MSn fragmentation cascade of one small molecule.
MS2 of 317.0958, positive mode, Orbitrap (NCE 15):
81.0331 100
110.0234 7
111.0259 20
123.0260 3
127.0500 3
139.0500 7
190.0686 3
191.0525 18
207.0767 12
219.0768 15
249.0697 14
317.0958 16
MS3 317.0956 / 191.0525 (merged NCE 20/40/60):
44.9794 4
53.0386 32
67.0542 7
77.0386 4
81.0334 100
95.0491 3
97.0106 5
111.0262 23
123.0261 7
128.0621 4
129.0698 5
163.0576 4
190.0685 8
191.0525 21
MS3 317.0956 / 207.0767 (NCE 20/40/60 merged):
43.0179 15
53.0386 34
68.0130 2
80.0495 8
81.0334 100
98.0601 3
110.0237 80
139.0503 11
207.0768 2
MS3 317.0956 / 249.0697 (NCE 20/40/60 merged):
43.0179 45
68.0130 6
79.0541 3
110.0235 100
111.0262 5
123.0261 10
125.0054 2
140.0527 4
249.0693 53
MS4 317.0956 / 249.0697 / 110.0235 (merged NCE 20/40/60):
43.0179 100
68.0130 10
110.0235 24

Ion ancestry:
C16H17N2O3S+, minus C5H6N2O2 gives C11H11OS+
C16H17N2O3S+, minus C6H6S gives C10H11N2O3+
C16H17N2O3S+, minus C4H4O gives C12H13N2O2S+, minus C7H9NS gives C5H4NO2+
Ionization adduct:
[M+H]+
Anyone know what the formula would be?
C16H16N2O3S
Output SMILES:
c1(CCN(Cc2ccoc2)C(=O)c2cnoc2C)cccs1
